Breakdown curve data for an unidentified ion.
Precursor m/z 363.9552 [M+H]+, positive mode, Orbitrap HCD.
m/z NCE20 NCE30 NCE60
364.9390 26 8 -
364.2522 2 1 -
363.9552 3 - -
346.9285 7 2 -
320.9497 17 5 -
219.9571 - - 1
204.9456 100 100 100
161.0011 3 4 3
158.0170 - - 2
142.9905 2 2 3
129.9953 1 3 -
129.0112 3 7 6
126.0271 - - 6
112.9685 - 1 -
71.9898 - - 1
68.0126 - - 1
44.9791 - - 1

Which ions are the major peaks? 320.9497 C10H8BrF2N2OS+, 204.9456 C7H4BrF2+. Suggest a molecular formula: C11H8BrF2N3O2S. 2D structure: NC(=O)c1c(OCc2c(F)cc(Br)cc2F)nsc1N.
